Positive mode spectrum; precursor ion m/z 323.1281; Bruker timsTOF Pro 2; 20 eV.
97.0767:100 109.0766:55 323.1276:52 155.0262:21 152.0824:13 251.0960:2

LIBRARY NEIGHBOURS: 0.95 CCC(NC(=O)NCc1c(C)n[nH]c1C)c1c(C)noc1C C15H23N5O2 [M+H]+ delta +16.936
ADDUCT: [M+H]+
FORMULA: C15H19ClN4O2
FRAGMENTS: 155.0262 C8H8ClO+, 109.0766 C6H9N2+, 97.0767 C5H9N2+
SMILES: COc1cc(Cl)ccc1CNC(=O)NCc1cnn(C)c1C
